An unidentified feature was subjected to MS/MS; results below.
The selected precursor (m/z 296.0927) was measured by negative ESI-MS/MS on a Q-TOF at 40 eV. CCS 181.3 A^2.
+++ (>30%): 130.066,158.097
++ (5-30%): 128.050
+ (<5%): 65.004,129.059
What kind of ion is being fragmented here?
[M-H]-
From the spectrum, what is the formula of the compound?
C17H15NO4
Molecular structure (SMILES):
O=C(O)c1coc(C(=O)N2CC3(CCC3)c3ccccc32)c1
